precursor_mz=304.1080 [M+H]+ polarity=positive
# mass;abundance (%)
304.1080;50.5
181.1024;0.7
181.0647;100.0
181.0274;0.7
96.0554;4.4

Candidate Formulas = C18H13N3O2 (-0.2 ppm), C12H18ClF4NO (-1.9 ppm), C11H13N9S (-2.4 ppm), C9H19ClFN3O5 (+3.3 ppm), C8H19FN3O6P (+3.9 ppm); 25 CHNOPSFCl formulas within 5 ppm
Formula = C18H13N3O2
Precursor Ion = C18H14N3O2+
Fragments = 181.0647 C13H9O+; 96.0554 C4H6N3+
Smiles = O=C(Nc1ncccn1)C1c2ccccc2Oc2ccccc21
Instrument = Orbitrap ID-X
Collision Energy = merged NCE 15/20/30/60
